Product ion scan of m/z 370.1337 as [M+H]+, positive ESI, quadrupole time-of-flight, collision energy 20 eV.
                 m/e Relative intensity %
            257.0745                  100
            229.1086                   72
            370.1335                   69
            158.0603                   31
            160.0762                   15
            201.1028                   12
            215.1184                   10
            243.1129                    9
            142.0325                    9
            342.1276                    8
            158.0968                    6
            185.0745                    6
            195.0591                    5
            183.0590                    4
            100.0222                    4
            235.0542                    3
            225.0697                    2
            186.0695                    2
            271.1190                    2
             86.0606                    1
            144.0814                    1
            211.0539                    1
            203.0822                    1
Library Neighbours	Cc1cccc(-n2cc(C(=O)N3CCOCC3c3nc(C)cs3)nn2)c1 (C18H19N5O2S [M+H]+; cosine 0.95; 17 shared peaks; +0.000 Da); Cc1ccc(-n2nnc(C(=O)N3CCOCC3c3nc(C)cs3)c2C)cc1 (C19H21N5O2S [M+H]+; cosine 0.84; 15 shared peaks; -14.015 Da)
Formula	C18H19N5O2S
Rdbe	12
Name	3-(4-methyl-1,3-thiazol-2-yl)-4-[1-(4-methylphenyl)-1H-1,2,3-triazole-4-carbonyl]morpholine
Smiles	Cc1ccc(-n2cc(C(=O)N3CCOCC3c3nc(C)cs3)nn2)cc1
